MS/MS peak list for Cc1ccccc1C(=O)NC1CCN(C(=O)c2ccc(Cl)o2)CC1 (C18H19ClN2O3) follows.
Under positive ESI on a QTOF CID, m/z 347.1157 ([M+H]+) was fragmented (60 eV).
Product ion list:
strong (>30%): 91.0549 [C7H7+]
medium (5-30%): 119.0499 [C8H7O+] 128.9745 [C5H2ClO2+]
weak (<5%): 65.0391 [C5H5+] 178.9877 [C9H4ClO2+]
CCS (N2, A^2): 180.5
